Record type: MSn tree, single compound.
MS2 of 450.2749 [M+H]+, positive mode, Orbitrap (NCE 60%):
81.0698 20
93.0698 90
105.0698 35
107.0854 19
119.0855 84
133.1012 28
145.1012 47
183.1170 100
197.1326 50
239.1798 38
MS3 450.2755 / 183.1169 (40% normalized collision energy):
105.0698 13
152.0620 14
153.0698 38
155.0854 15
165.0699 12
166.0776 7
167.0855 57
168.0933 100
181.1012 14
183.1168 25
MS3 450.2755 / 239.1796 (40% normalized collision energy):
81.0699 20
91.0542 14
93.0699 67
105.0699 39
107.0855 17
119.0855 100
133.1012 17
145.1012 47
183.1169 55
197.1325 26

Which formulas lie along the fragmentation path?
C27H36N3O3+, minus C13H21N3O3 gives C14H15+
C27H36N3O3+, minus C9H13N3O3 gives C18H23+
- What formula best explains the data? C27H35N3O3
- Identify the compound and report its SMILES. C(=O)(N1CCC2(CC1)NC(=O)N(C)C2=O)C12CC3CC(C1)CC(c1ccc(C)c(C)c1)(C3)C2
